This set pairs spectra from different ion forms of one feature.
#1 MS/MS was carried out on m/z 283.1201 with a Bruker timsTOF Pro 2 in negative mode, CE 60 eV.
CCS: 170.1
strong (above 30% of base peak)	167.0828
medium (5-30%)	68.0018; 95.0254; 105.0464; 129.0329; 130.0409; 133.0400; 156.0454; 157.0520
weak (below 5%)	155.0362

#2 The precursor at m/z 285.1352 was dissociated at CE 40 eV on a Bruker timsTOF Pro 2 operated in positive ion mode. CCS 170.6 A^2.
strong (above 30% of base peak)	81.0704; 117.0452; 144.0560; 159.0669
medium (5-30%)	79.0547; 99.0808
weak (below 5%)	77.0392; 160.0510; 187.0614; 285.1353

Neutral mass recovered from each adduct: 284.1274 from 283.1201 as [M-H]-; 284.1279 from 285.1352 as [M+H]+.
Molecular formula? C15H16N4O2. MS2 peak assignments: from the [M-H]- precursor, 167.0828 C8H11N2O2-, 157.0520 C8H5N4-, 133.0400 C7H5N2O-, 105.0464 C6H5N2-, 95.0254 C4H3N2O-. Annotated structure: CC1(C)CCC(c2nc(-c3nccc4[nH]ccc34)no2)O1.
